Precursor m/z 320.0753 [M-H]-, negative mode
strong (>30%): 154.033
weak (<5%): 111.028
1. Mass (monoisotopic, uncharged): 321.0835
2. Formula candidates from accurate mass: C9H19ClF2N3O3P (+1.6 ppm), C16H16FNO3S (-2.9 ppm), C10H22F2NO2PS2 (+8.8 ppm), C9H10F3N7O3 (+8.9 ppm); 67 CHNOPSFCl formulas within 10 ppm
3. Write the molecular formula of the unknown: C16H16FNO3S
4. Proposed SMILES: s1c(C)cc(C)c1C(=O)NCC(C(=O)O)c1ccc(F)cc1
5. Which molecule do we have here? 3-[(3,5-dimethylthiophen-2-yl)formamido]-2-(4-fluorophenyl)propanoic acid
6. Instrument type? Bruker timsTOF Pro 2
7. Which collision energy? 20 eV
8. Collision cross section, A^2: 248.8
